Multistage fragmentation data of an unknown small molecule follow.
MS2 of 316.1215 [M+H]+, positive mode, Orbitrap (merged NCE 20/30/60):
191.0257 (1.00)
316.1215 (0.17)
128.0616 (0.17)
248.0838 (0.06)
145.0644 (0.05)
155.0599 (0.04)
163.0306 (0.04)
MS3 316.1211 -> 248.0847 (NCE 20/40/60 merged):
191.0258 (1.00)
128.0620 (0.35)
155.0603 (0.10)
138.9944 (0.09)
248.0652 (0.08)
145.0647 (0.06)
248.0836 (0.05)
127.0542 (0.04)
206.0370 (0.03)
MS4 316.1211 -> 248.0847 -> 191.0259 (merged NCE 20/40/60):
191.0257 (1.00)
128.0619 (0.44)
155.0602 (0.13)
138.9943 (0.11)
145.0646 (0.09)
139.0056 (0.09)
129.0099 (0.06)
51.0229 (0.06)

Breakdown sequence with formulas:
C17H19ClN3O+ -(C3H4N2)-> C14H15ClNO+ -(C3H7N)-> C11H8ClO+
Which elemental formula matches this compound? C17H18ClN3O
Likely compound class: Benzene and substituted derivatives / Halobenzenes
What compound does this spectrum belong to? N-{[5-(3-chlorophenyl)-2-furyl]methyl}-N-[3-(1H-imidazol-1-yl)propyl]amine
Putative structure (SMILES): Clc1cccc(-c2ccc(CNCCCn3ccnc3)o2)c1
